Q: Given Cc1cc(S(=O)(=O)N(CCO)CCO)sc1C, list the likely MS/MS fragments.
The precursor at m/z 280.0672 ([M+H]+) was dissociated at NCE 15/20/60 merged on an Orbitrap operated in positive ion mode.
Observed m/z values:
strong (>30%): 88.076 [C4H10NO+] 67.054 113.042 [C6H9S+] 70.065 [C4H8N+] 150.022 [C4H8NO3S+] 262.056 [C10H16NO3S2+]
medium (5-30%): 174.988 [C6H7O2S2+] 280.067 [C10H18NO4S2+]
